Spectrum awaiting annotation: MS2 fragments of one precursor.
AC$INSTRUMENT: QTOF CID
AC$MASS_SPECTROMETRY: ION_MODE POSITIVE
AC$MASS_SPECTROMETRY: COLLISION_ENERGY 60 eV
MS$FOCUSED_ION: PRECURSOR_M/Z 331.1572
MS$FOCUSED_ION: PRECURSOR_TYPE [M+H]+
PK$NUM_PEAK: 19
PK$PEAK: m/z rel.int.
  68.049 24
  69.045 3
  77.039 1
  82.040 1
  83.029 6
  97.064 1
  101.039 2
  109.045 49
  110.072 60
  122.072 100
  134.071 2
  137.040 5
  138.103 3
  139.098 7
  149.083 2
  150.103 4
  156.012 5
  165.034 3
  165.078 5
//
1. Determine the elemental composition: C17H19FN4O2
2. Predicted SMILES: Cn1c(CNC(=O)C2Cc3cccc(F)c3O2)nnc1C1CCC1
